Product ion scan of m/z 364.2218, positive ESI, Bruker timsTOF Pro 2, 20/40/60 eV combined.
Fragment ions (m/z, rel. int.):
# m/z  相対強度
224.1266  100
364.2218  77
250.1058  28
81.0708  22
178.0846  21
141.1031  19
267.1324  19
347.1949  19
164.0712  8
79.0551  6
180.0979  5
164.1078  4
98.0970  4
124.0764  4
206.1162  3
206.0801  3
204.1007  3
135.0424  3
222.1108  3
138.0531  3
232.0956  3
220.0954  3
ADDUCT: [M+H]+
NEUTRAL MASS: 363.2134
PRECURSOR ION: C17H29F3N3O2+
FRAGMENTS: 250.1058 C11H15F3NO2+, 224.1266 C10H17F3NO+, 81.0708 C6H9+
FORMULA: C17H28F3N3O2
RDBE: 4
GROUPS: primary amine, urea, piperidine, trifluoromethyl
SMILES: NCC1CCC(NC(=O)N2CCC(C(F)(F)F)C3(CCOCC3)C2)C1
NAME: N-[3-(aminomethyl)cyclopentyl]-5-(trifluoromethyl)-9-oxa-2-azaspiro[5.5]undecane-2-carboxamide
